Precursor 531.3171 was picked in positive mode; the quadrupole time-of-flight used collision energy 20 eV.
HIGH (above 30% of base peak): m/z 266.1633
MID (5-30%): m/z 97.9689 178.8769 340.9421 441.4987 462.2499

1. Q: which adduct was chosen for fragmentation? [2M+H]+
2. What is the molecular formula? C12H19N5O2
3. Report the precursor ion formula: C24H39N10O4+
